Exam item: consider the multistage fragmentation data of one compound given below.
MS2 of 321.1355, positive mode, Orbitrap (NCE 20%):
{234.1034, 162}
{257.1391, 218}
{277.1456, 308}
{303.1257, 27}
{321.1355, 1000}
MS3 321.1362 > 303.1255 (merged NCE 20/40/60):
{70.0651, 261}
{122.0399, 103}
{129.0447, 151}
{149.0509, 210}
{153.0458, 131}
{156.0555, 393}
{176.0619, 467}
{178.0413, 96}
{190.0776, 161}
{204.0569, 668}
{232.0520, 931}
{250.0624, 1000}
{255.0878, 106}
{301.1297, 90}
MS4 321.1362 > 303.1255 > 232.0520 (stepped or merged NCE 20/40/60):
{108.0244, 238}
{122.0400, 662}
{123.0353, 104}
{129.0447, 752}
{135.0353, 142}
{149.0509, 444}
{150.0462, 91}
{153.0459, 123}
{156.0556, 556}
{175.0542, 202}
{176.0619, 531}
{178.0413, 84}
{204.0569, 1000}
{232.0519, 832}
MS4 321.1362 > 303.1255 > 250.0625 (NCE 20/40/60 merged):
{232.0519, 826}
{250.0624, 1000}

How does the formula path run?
C15H18FN4O3+ -(H2O)-> C15H16FN4O2+ -(C4H9N)-> C11H7FN3O2+
C15H18FN4O3+ -(H2O)-> C15H16FN4O2+ -(CH8FN)-> C14H8N3O2+
1. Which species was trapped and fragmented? [M+H]+
2. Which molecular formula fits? C15H17FN4O3
3. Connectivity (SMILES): CCn1cc(C(=O)O)c(=O)c2cc(F)c(N3CCNCC3)nc21
4. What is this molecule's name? enoxacin
